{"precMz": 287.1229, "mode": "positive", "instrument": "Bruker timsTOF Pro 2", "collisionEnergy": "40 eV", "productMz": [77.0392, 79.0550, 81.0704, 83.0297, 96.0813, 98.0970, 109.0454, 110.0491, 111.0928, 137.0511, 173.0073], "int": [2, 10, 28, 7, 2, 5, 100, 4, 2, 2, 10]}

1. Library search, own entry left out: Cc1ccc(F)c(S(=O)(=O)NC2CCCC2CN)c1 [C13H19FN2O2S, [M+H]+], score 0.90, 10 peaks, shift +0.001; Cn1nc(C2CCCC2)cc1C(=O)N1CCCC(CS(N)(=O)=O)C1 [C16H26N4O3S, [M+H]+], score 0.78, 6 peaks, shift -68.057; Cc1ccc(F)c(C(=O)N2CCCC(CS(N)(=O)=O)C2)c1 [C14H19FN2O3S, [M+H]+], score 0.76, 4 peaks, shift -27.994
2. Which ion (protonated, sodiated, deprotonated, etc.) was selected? [M+H]+
3. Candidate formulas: C7H19ClN6O4 (0.0 ppm), C14H23O2PS (0.0 ppm), C13H19FN2O2S (+1.7 ppm); 30 CHNOPSFCl formulas within 10 ppm
4. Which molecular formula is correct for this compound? C13H19FN2O2S
5. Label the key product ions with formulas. 173.0073 C7H6FO2S+, 109.0454 C7H6F+, 98.0970 C6H12N+, 81.0704 C6H9+
6. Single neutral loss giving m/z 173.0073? C6H14N2
7. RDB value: 5
8. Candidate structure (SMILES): Cc1c(F)cccc1S(=O)(=O)NC1CCCC1CN
